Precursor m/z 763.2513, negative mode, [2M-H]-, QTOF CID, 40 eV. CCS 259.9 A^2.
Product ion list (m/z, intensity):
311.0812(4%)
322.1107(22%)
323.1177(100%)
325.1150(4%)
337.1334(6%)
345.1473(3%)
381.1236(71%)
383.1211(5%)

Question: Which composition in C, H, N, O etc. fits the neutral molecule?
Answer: C18H23ClN2O5
Question: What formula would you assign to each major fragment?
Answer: 311.0812 C14H16ClN2O4-
Question: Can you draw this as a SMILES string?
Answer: CCCC(=O)N1CCCCC1C(=O)Nc1ccc(OCC(=O)O)c(Cl)c1
